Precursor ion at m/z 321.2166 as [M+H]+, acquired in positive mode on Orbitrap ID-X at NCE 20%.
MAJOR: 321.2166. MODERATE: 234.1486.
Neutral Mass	320.2100
Candidate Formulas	C13H29ClN6O (+0.6 ppm), C12H29N6O2P (+1.1 ppm), C18H28N2O3 (-2.1 ppm), C11H28N8OS (-4.2 ppm); 7 CHNOPSFCl formulas within 5 ppm
Formula	C18H28N2O3
Groups	amide; tertiary amine; benzene ring; morpholine
Smiles	CC(C)(C)c1ccc(OCC(=O)NCCN2CCOCC2)cc1
